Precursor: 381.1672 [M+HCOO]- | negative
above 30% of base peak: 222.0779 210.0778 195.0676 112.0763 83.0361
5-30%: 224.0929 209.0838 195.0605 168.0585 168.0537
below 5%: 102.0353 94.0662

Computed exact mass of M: 336.1699
What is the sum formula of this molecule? C18H20N6O
Can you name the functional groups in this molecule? amide, benzene ring, pyrrolidine, pyrimidine
Structure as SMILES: CNC(=O)C1(C)CCN(c2cc(-c3ccccc3)nc3ncnn23)C1
Which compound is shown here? N,3-dimethyl-1-{5-phenyl-[1,2,4]triazolo[1,5-a]pyrimidin-7-yl}pyrrolidine-3-carboxamide
Which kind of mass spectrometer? Bruker timsTOF Pro 2
Which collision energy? 60 eV
Collision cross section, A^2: 191.4
